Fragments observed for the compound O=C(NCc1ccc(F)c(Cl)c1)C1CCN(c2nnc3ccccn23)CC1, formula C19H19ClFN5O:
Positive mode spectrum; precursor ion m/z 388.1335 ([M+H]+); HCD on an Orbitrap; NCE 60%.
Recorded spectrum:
m/z 93.0446, 9 / 143.0058, 18 "C7H5ClF+" / 147.0665, 100 "C7H7N4+" / 173.0823, 23 "C9H9N4+" / 201.1136, 19 "C11H13N4+" / 229.1087, 11 "C12H13N4O+".
